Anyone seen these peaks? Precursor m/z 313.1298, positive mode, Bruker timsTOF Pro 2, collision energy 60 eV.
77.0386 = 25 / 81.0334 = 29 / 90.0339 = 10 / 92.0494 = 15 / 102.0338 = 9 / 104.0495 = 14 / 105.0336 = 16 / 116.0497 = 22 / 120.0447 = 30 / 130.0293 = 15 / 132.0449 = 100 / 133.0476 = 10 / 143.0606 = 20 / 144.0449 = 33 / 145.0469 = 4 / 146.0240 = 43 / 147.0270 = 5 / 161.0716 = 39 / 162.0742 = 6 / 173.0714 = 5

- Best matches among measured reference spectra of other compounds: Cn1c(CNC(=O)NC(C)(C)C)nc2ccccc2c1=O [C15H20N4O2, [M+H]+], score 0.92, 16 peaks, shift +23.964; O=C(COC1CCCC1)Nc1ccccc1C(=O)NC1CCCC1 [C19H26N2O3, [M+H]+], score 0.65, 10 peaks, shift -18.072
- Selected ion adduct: [M+H]+
- Formulas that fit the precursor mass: C8H18ClFN8O2 (0.0 ppm), C16H16N4O3 (+0.9 ppm), C12H24O7S (-5.6 ppm), C9H21FN6OS2 (+7.3 ppm); 41 CHNOPSFCl formulas within 10 ppm
- Identify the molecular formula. C16H16N4O3
- Tentative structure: Cn1c(CNC(=O)NCc2ccco2)nc2ccccc2c1=O
- Substance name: 3-[(furan-2-yl)methyl]-1-[(3-methyl-4-oxo-3,4-dihydroquinazolin-2-yl)methyl]urea
